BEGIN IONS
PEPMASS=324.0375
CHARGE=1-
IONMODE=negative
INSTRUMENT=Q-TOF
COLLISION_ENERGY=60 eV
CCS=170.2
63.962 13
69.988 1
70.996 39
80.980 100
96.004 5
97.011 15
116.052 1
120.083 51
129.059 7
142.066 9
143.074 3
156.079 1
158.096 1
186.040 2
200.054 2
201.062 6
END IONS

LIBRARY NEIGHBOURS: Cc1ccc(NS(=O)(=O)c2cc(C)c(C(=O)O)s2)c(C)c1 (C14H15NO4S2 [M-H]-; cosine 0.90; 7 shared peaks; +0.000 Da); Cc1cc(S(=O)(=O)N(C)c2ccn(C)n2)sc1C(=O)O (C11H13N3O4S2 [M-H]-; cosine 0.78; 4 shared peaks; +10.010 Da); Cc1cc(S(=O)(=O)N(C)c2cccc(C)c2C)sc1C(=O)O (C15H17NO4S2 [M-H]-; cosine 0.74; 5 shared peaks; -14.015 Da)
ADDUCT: [M-H]-
NEUTRAL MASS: 325.0442
FORMULA: C14H15NO4S2
FRAGMENTS: 120.083 C8H10N-; 97.011 C5H5S-; 80.980 C4HS-
SMILES: CCc1ccccc1NS(=O)(=O)c1cc(C)c(C(=O)O)s1
